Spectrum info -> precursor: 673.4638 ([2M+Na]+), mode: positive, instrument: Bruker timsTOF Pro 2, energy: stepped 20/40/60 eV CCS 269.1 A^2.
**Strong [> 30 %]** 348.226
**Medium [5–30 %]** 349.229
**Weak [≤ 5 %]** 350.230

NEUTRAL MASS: 325.2365
FORMULA: C17H31N3O3
FRAGMENTS: 348.226 C17H31N3NaO3+
